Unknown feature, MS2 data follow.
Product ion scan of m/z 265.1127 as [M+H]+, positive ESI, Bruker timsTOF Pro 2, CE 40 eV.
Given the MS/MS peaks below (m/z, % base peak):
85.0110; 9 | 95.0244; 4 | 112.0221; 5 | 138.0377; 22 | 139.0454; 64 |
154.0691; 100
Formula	C12H16N4OS
Smiles	CC(C)c1nc(C(C)NC(=O)c2cc[nH]n2)cs1
